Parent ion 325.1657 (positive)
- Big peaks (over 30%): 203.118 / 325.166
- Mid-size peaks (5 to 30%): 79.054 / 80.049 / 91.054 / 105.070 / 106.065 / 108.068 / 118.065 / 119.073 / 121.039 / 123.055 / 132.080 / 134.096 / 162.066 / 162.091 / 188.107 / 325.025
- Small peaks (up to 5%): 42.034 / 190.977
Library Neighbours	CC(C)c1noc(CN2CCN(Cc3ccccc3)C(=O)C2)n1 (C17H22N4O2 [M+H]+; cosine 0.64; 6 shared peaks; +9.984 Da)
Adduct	[M+H]+
Formula	C18H20N4O2
Smiles	CC(=NNC(=O)c1cccnc1)c1ccc(N2CCOCC2)cc1
Instrument	Orbitrap ID-X
Collision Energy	merged NCE 20/45/60
